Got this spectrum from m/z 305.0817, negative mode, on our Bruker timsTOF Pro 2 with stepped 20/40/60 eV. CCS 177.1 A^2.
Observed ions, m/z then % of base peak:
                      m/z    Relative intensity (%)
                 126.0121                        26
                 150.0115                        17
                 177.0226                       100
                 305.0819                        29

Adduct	[M-H]-
Formula	C14H15ClN4O2
Groups	amide; benzene ring; pyrazole; aryl chloride
Smiles	CC(=O)NCCNC(=O)c1cnn(-c2ccc(Cl)cc2)c1
